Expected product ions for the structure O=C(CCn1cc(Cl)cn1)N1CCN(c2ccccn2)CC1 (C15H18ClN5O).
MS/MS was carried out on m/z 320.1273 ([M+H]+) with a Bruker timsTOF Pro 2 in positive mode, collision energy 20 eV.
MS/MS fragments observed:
INTENSE [> 30 %]: 218.129 157.017 320.128
MODERATE [5–30 %]: 164.119
CCS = 166.4
